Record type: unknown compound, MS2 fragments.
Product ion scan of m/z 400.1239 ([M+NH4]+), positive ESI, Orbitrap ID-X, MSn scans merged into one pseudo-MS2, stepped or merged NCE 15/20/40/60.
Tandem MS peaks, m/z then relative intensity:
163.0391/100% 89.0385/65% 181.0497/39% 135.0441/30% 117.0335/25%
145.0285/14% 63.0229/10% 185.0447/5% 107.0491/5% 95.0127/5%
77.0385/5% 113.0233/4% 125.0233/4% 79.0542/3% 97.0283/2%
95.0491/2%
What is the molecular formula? C17H18O10
Top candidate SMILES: O=C(C=Cc1ccc(O)c(O)c1)OC1C(O)C=C(C(=O)O)OC1C(O)CO
